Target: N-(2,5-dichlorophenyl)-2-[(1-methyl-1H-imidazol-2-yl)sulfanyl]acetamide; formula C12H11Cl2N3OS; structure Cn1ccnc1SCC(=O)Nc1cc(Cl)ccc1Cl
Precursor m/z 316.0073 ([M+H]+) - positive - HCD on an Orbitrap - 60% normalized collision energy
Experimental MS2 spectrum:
# abundant, > 30 %
127.0322 [C5H7N2S+]
# less abundant, 5–30 %
71.9899 [C2H2NS+],82.0522 [C4H6N2+],83.0600 [C4H7N2+],95.0601,113.0165 [C4H5N2S+],114.0244 [C4H6N2S+],155.0273 [C6H7N2OS+]
